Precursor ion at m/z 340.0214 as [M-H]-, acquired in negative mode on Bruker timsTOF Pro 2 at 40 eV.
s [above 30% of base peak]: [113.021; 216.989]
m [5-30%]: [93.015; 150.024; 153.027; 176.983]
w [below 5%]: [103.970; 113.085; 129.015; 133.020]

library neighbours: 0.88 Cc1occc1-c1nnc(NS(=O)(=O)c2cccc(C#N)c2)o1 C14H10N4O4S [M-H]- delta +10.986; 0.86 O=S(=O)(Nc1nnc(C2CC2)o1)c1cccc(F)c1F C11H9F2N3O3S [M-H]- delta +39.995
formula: C13H9F2N3O4S
smiles: c1cc(F)c(S(=O)(=O)Nc2nnc(-c3ccoc3C)o2)cc1F
